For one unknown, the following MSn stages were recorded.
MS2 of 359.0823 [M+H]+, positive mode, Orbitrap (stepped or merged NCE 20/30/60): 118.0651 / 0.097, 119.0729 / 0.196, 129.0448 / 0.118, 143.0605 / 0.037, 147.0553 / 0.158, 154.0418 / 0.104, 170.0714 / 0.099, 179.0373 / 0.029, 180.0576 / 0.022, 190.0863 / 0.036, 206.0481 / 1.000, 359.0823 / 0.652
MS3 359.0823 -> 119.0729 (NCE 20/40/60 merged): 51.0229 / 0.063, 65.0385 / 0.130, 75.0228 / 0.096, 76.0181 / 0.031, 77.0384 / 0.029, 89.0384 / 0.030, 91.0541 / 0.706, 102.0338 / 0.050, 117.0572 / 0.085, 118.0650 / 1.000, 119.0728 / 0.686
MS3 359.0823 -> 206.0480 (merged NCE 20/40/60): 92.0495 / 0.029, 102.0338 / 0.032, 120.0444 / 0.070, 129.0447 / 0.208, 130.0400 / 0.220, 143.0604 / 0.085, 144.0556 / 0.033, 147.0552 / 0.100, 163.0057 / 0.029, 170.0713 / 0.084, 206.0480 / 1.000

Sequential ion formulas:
C18H17Cl2N4+ -(C10H8Cl2N3)-> C8H9N+
C18H17Cl2N4+ -(C8H8ClN)-> C10H9ClN3+
FORMULA: C18H16Cl2N4
NAME: 2-chloro-3-[4-(4-chlorophenyl)-1-piperazinyl]quinoxaline
SMILES: Clc1ccc(N2CCN(c3nc4ccccc4nc3Cl)CC2)cc1
